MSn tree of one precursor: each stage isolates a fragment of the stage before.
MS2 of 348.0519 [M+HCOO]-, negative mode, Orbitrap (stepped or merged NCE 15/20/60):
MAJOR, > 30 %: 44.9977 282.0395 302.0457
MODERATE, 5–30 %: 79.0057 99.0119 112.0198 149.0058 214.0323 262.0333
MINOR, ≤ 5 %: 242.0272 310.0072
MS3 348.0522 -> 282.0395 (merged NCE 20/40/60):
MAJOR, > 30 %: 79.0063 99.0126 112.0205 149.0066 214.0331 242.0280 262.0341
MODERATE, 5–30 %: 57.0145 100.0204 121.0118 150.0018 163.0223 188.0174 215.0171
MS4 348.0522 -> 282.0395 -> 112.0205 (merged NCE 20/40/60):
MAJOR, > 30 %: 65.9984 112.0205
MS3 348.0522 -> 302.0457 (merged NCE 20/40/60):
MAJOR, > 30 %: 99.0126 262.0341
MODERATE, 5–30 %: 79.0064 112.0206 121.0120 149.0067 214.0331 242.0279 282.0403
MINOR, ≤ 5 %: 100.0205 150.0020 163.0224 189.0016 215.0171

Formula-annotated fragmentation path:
C14H13F3NO4S- -(CH2O2)-> C13H11F3NO2S-
Question: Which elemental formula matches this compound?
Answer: C13H12F3NO2S
Question: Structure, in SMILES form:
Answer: O=C(CCC(F)(F)F)NCc1cc(-c2ccco2)cs1
